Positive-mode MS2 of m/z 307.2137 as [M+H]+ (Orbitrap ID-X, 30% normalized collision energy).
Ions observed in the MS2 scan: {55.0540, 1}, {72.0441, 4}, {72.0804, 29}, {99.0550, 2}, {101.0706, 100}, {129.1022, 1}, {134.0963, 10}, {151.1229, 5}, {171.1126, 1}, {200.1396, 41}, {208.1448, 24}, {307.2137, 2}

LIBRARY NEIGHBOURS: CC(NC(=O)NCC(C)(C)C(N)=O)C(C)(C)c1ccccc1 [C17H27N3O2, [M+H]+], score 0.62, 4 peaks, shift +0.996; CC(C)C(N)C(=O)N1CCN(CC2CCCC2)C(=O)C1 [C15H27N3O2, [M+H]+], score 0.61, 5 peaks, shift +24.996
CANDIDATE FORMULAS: C13H27FN4O3 (-1.0 ppm), C14H31N2O3P (-2.6 ppm), C16H26N4O2 (+2.8 ppm), C15H31ClN2O2 (-3.2 ppm), C16H34OS2 (+4.3 ppm); 6 CHNOPSFCl formulas within 5 ppm
FORMULA: C16H26N4O2
FRAGMENTS: 208.1448 C11H18N3O+, 200.1396 C9H18N3O2+, 151.1229 C9H15N2+, 134.0963 C9H12N+, 101.0706 C4H9N2O+, 72.0804 C4H10N+, 72.0441 C3H6NO+
SMILES: CC(C)C(N)C(=O)NCC(=O)NCCN(C)c1ccccc1
